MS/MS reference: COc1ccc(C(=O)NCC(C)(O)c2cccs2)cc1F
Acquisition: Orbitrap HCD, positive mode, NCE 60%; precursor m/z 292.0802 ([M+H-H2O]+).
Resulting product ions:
big peaks (over 30%): 153.034 [C8H6FO2+]
mid-size peaks (5 to 30%): 95.049	123.035	143.050
small peaks (up to 5%): 97.044 [C6H6F+]	113.039 [C6H6FO+]	110.016 [C6H3FO+]	77.038 [C6H5+]
